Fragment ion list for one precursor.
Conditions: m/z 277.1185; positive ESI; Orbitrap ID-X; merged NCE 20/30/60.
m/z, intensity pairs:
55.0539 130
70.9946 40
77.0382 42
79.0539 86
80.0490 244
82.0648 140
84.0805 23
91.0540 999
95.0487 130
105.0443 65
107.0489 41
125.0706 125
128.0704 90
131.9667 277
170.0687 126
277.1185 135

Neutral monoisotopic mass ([M+H]+): 277.1185 - 1.0073 = 276.1112 Da
Accurate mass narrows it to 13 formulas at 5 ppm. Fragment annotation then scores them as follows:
C14H16N2O4 +0.8 ppm, 88%
C12H18F2N2OS +1.6 ppm, 86%
C11H17FN2O5 -3.4 ppm, 85%
C8H17N6O3P +4.5 ppm, 88%
Candidate C14H16N2O4 preferred (+0.8 ppm, RDBE 8); candidates such as C8H17N6O3P achieve the same coverage only with more heteroatom kinds.
Peak-by-peak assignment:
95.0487 C6H7O+, loss of C8H10N2O3
91.0540 C7H7+, loss of C7H10N2O4; benzyl/tropylium
82.0648 C5H8N+, loss of C9H9NO4
80.0490 C5H6N+, loss of C9H11NO4
55.0539 C4H7+, loss of C10H10N2O4
It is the C14H16N2O4 compound drawn as O=C(O)C1CCC2CN1C(=O)N2OCc1ccccc1.
